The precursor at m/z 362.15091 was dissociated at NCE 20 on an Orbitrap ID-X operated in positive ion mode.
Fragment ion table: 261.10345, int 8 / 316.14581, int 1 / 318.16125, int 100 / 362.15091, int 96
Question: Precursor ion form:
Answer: [M+H]+
Question: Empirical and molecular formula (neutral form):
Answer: C18H20FN3O4
Question: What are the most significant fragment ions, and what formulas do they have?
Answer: 318.16125 C17H21FN3O2+, 261.10345 C14H14FN2O2+
Question: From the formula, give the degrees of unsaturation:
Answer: 10
Question: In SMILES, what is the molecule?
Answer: CC1COc2c(N3CCN(C)CC3)c(F)cc3c(=O)c(C(=O)O)cn1c23
Question: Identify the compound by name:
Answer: Levofloxacin
